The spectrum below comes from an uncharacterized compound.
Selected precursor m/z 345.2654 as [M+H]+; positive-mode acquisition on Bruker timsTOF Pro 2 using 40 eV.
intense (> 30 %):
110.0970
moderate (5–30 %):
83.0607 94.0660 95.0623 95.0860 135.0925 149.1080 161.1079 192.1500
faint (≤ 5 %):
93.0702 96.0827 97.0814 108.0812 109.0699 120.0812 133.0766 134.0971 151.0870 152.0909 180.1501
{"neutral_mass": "344.2576", "precursor_ion": "C20H33N4O+", "fragments": "192.1500 C11H18N3+; 135.0925 C8H11N2+; 110.0970 C7H12N+", "formula": "C20H32N4O", "rdbe": "7", "groups": "amide, tertiary amine, piperidine, imidazole", "smiles": "CN(CC1CCCN(C)C1c1cncn1C)C(=O)C(C1CC1)C1CC1", "name": "2,2-dicyclopropyl-N-methyl-N-{[(2R,3S)-1-methyl-2-(1-methyl-1H-imidazol-5-yl)piperidin-3-yl]methyl}acetamide"}
